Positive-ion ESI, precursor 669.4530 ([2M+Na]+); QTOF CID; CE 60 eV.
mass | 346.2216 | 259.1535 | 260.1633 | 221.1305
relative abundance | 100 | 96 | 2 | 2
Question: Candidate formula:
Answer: C16H29N5O2
Question: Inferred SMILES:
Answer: CCCn1c(C)nnc1CN1CCCC(O)(CC(=O)N(C)C)C1
Question: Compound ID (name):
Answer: 2-{3-hydroxy-1-[(5-methyl-4-propyl-4H-1,2,4-triazol-3-yl)methyl]piperidin-3-yl}-N,N-dimethylacetamide
